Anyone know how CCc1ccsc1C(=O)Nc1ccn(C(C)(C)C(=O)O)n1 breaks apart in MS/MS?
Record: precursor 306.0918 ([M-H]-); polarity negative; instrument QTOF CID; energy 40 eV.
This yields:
m/z (Th)	Intensity
82.9958	4
107.0627	3
108.0206	100
111.0270	19
154.0332	26
Ion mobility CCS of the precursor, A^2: 181.7
